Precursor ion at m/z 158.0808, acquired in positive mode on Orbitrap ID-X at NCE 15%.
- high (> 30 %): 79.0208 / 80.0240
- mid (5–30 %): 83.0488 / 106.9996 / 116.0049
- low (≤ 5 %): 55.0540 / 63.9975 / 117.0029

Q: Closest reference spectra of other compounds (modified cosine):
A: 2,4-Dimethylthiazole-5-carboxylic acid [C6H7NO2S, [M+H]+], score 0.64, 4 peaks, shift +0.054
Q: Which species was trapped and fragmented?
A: [M+H]+
Q: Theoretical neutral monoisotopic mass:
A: 157.0739
Q: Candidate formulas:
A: C7H11NO3 (-2.4 ppm)
Q: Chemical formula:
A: C7H11NO3
